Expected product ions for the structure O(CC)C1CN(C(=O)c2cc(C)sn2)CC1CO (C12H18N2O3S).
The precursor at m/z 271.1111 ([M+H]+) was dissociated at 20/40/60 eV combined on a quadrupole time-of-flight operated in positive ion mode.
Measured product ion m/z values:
Ion m/z	norm. int.	assignment
271.1116	0.50	C12H19N2O3S+
225.0696	0.25	C10H13N2O2S+
207.0591	0.15	C10H11N2OS+
195.0590	0.11	C9H11N2OS+
179.0643	0.03	C9H11N2S+
155.0280	0.06	C6H7N2OS+
126.0013	1.00	C5H4NOS+
98.0065	0.51	C4H4NS+
83.0498	0.09	C5H7O+
82.0658	0.08	C5H8N+
70.9958	0.09
69.9752	0.03
Collision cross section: 160.7
